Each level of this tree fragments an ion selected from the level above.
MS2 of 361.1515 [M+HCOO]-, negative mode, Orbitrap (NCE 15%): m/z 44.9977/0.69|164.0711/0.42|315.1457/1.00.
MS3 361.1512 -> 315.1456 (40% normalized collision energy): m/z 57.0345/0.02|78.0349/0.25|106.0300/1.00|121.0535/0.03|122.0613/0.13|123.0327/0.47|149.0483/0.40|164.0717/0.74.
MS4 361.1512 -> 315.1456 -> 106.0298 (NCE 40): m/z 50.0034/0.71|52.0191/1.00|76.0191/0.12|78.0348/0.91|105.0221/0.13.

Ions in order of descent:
C17H21N4O5- -(CH2O2)-> C16H19N4O3- -(C10H15N3O2)-> C6H4NO-
{"formula": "C16H20N4O3", "smiles": "CCc1nn(C)cc1NC(=O)Nc1ccc2c(c1)OC(C)(C)O2"}
